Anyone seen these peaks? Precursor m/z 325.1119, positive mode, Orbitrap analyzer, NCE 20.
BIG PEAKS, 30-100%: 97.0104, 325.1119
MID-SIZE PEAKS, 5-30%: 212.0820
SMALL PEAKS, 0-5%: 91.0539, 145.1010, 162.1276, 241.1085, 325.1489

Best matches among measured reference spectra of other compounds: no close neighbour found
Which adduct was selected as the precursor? [M+H]+
Neutral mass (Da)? 324.1045
Determine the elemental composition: C17H16N4OS
Structure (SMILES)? O=C(NCc1cccs1)NCc1cccnc1-c1cccnc1
